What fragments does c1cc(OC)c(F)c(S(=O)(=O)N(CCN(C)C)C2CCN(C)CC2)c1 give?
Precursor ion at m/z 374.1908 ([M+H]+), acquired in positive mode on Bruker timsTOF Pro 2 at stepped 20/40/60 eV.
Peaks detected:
374.1920 1.000 = C17H29FN3O3S+;
329.1334 0.403 = C15H22FN2O3S+;
277.1024 0.022 = C11H18FN2O3S+;
98.0970 0.650 = C6H12N+;
96.0812 0.036 = C6H10N+;
70.0658 0.031 = C4H8N+
Collision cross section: 183.8
